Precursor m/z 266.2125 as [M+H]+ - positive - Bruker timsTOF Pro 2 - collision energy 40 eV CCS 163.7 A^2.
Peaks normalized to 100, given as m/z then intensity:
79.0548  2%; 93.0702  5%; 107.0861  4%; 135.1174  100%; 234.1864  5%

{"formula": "C16H27NO2", "smiles": "C1C2CC3CC1CC(C(=O)NC(CC)COC)(C2)C3"}
